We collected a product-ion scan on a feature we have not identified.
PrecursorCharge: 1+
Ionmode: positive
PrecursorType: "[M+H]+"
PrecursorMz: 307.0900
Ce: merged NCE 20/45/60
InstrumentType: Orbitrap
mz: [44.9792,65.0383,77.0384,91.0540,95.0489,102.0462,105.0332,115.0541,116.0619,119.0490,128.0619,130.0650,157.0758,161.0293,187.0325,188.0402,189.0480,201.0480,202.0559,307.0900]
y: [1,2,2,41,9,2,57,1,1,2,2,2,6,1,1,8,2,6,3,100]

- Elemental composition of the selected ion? C18H15N2OS+
- Label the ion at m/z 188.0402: C10H8N2S+
- Seeing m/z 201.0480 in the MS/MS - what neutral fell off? C7H6O
- Chemical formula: C18H14N2OS
- Rings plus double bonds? 13
- Deduced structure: O=C(CSc1ccc(-c2ccccc2)nn1)c1ccccc1
